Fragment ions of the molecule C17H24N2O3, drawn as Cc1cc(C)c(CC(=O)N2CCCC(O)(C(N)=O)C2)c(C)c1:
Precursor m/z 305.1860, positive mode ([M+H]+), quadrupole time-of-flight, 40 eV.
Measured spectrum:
(133.1017, 999)  (100.0761, 226)  (145.0978, 111)  (105.0706, 50)  (84.0813, 22)  (116.0713, 20)
Ion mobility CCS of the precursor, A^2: 171.4
